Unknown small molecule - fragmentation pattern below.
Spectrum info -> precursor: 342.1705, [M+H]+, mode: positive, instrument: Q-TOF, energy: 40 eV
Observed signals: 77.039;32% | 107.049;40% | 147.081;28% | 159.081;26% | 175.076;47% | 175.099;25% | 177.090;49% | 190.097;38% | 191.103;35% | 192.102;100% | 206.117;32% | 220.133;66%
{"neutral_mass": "341.1627", "precursor_ion": "C20H24NO4+", "fragments": "220.133 C13H18NO2+, 206.117 C12H16NO2+, 192.102 C11H14NO2+, 190.097 C12H14O2+, 177.090 C11H13O2+, 175.076 C11H11O2+, 107.049 C7H7O+, 77.039 C6H5+", "diagnostic_ions": "107.049 = hydroxybenzyl; 77.039 = phenyl", "formula": "C20H23NO4", "rdbe": "10", "groups": "amide; methoxy; benzene ring", "smiles": "COc1cc2c(cc1OC)CCN(C(=O)COc1ccccc1)CC2"}
